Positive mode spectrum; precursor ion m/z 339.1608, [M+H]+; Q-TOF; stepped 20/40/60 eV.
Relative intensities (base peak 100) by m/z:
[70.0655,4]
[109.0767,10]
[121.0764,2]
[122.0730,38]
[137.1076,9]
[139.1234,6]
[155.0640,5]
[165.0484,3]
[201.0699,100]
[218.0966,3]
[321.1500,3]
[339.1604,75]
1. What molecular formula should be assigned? C14H22N6O2S
2. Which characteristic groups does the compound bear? sulfonamide, pyrazole
3. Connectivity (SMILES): c1(CC)nn(C)c(CC)c1S(=O)(=O)NC1CCCn2ncnc21
